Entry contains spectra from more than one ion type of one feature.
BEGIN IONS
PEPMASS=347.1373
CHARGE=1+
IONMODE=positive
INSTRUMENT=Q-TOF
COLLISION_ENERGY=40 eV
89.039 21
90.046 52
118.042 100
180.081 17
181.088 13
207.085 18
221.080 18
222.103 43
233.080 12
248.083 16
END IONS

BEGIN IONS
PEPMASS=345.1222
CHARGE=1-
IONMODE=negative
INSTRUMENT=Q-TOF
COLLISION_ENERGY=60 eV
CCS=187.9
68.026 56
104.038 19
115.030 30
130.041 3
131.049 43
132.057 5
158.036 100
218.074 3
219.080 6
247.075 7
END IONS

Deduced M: 346.1300 from 347.1373 as [M+H]+; 346.1295 from 345.1222 as [M-H]-.
formula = C17H14N8O
fragments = from the [M+H]+ precursor, 181.088 C13H11N+; 180.081 C13H10N+; 90.046 C7H6+; 89.039 C7H5+
smiles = O=C(Nc1cccc(-n2cnnn2)c1)c1ccc(Cn2cncn2)cc1
